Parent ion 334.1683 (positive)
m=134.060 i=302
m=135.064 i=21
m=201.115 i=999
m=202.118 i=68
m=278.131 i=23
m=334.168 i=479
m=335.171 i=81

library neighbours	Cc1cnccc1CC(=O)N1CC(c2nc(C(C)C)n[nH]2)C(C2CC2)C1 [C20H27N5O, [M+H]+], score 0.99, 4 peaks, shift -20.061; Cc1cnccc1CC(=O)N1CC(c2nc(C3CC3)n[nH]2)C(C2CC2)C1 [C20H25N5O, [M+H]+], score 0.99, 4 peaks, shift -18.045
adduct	[M+H]+
neutral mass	333.1601
candidate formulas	C13H21F2N5O3 (-0.7 ppm), C14H25FN3O3P (-2.2 ppm), C16H20FN5O2 (+2.8 ppm), C13H24ClF4N3 (+4.6 ppm), C13H24FN5O2S (-7.4 ppm); 36 CHNOPSFCl formulas within 10 ppm
formula	C16H20FN5O2
precursor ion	C16H21FN5O2+
smiles	Cc1ccc(CC(=O)NCC2CC(F)CN2c2nnc(C)o2)cn1
instrument	Bruker timsTOF Pro 2
collision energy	20 eV
ccs	172.8
